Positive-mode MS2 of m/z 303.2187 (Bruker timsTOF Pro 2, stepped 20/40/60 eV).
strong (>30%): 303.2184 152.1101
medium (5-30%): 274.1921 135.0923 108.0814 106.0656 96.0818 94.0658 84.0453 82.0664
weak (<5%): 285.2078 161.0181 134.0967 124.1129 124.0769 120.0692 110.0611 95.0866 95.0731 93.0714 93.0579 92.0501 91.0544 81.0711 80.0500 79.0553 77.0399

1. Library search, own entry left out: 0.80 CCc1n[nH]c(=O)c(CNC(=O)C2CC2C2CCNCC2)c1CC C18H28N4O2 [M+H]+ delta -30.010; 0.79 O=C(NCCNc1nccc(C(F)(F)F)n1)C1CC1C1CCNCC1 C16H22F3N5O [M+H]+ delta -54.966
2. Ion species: [M+H]+
3. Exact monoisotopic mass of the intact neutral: 302.2107
4. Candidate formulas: C14H27FN4O2 (-1.3 ppm), C17H26N4O (+2.5 ppm), C17H34S2 (+4.1 ppm), C10H23FN10 (+7.6 ppm), C14H30N4OS (-8.6 ppm); 9 CHNOPSFCl formulas within 10 ppm
5. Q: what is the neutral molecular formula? C17H26N4O
6. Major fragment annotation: 274.1921 C16H24N3O+, 135.0923 C8H11N2+, 108.0814 C7H10N+, 106.0656 C7H8N+, 96.0818 C6H10N+, 94.0658 C6H8N+, 84.0453 C4H6NO+, 82.0664 C5H8N+
7. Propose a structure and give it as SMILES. C1(C(=O)NCc2cccc(N(C)C)n2)CC1C1CCNCC1
8. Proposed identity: (1R,2S)-N-{[6-(dimethylamino)pyridin-2-yl]methyl}-2-(piperidin-4-yl)cyclopropane-1-carboxamide
